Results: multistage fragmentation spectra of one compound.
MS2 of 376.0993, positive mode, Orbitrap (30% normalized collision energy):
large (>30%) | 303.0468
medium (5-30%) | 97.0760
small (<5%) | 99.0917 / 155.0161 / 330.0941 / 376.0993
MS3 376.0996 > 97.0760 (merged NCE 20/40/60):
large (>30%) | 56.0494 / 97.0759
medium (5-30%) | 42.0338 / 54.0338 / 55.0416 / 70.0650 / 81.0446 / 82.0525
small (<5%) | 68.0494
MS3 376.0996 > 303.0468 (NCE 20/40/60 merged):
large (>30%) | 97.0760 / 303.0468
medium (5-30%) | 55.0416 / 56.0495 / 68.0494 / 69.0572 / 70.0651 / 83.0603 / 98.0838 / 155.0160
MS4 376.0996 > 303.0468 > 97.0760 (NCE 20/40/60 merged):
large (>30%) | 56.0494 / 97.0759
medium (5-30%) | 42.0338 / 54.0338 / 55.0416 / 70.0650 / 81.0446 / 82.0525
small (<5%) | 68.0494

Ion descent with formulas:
C14H22N3O5S2+ -(C9H13NO5S2)-> C5H9N2+
C14H22N3O5S2+ -(C3H7NO)-> C11H15N2O4S2+ -(C6H6O4S2)-> C5H9N2+
adduct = [M+H]+
formula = C14H21N3O5S2
smiles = CCNC(=O)CN1CCN(S(=O)(=O)c2cc(C(=O)O)sc2C)CC1
